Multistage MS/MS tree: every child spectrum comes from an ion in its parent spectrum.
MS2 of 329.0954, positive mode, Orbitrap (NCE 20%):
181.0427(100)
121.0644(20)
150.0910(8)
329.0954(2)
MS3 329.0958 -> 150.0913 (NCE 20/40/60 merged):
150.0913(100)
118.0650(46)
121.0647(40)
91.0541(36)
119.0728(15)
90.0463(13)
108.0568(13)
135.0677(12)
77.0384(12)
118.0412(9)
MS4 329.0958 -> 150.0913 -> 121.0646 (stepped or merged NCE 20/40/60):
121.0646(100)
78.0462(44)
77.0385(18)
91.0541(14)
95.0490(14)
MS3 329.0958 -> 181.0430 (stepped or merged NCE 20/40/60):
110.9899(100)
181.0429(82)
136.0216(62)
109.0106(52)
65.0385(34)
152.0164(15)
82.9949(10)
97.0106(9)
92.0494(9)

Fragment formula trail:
C17H17N2O3S+ -(C8H5NO2S)-> C9H12NO+ -(CH3N)-> C8H9O+
C17H17N2O3S+ -(C9H8O2)-> C8H9N2OS+
Question: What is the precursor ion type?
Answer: [M+H]+
Question: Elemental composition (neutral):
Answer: C17H16N2O3S
Question: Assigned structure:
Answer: COc1ccc(CC(=O)NCc2cc(-c3cccs3)on2)cc1
